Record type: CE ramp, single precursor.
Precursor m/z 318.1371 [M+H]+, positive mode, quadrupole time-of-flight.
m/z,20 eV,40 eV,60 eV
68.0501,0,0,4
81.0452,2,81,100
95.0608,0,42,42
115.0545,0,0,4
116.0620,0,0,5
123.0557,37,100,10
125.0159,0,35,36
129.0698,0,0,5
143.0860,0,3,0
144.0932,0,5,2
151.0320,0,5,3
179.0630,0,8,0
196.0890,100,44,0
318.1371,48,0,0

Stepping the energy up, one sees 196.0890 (C11H15ClN+) lose its lead to 81.0452 (C4H5N2+).
Q: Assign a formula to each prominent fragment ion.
196.0890 C11H15ClN+, 125.0159 C7H6Cl+, 123.0557 C6H7N2O+, 95.0608 C5H7N2+, 81.0452 C4H5N2+
From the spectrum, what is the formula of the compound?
C17H20ClN3O
Suggested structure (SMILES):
O=C(CCc1c[nH]cn1)N1CCCC1Cc1ccccc1Cl
